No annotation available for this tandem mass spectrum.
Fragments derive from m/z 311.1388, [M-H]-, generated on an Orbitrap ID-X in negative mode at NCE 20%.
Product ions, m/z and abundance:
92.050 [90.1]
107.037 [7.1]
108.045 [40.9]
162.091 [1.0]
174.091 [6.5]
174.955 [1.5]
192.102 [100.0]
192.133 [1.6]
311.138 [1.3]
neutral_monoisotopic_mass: 312.1474
Formula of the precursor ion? C18H19N2O3-
Formula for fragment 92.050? C6H6N-
Interpret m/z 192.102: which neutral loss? C7H5NO
Neutral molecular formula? C18H20N2O3
What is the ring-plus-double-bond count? 10
Putative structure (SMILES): O=C(Nc1ccccc1)Nc1ccccc1OCC1CCCO1
